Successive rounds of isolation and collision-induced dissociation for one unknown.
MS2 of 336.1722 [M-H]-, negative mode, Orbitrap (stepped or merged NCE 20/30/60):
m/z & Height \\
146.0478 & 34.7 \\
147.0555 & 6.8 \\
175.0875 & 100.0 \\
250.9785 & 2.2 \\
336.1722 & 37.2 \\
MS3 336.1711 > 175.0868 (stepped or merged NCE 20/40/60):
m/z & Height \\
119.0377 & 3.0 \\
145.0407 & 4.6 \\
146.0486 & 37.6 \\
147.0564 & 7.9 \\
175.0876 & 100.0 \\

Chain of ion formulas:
C20H22N3O2- -(C10H11NO)-> C10H11N2O-
Formula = C20H23N3O2
Smiles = CCN1C(=O)Cc2cc(NC(=O)NCCCc3ccccc3)ccc21
